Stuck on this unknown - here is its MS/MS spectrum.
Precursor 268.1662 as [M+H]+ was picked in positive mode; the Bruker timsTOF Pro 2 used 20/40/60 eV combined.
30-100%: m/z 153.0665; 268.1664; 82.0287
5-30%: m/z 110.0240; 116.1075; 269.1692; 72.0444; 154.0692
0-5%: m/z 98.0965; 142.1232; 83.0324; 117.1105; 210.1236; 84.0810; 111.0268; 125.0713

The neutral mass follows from [M+H]+ as 268.1662 - 1.0073 = 267.1589 Da.
Of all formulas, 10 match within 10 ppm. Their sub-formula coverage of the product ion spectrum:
C10H22FN3O4 -1.9 ppm, 16%
C13H21N3O3 +2.4 ppm, 87%
C8H22ClN7O +5.6 ppm, 17%
Best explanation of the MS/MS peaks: C13H21N3O3 (+2.4 ppm, RDBE 5).
Product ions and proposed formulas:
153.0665 C7H9N2O2+, loss of C6H13NO
142.1232 C8H16NO+, loss of C5H6N2O2
116.1075 C6H14NO+, loss of C7H8N2O2
110.0240 C5H4NO2+, loss of C8H18N2O
98.0965 C6H12N+, loss of C7H10N2O3
82.0287 C4H4NO+, loss of C9H18N2O2
72.0444 C3H6NO+, loss of C10H16N2O2
Substructure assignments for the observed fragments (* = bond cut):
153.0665 *CCNC(=O)c1cc(C)no1
142.1232 *CCN1CC(C)OC(C)C1
116.1075 *N1CC(C)OC(C)C1
110.0240 *C(=O)c1cc(C)no1
Annotation: Cc1cc(C(=O)NCCN2CC(C)OC(C)C2)on1, C13H21N3O3
